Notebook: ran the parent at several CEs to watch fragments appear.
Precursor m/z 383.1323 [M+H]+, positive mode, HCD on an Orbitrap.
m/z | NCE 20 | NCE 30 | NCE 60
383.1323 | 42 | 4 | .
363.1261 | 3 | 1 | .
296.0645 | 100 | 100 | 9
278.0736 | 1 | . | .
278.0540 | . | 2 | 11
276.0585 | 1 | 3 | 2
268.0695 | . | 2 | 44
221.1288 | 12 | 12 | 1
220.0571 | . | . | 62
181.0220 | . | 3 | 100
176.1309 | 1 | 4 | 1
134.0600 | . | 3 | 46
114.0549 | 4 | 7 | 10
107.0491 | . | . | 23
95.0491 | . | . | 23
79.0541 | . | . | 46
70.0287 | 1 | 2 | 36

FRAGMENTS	296.0645 C13H9F3N3O2+; 278.0540 C13H7F3N3O+; 268.0695 C12H9F3N3O+; 221.1288 C12H17N2O2+; 134.0600 C8H8NO+; 70.0287 C3H4NO+
FORMULA	C17H17F3N4O3
SMILES	Cc1c(NC(=O)c2cc(C(F)(F)F)[nH]n2)cccc1C(=O)N1CCOCC1
